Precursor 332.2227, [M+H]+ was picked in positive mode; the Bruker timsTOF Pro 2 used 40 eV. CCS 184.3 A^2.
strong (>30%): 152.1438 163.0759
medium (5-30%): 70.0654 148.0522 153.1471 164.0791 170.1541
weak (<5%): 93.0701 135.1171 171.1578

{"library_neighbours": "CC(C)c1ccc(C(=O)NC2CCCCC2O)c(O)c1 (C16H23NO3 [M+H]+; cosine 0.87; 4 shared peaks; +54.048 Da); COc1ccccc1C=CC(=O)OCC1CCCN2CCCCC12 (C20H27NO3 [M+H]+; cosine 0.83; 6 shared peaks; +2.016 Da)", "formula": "C20H29NO3", "rdbe": "7", "smiles": "CC(C)c1ccc(C(=O)N2CCCC2C2CCCCC2O)c(O)c1"}
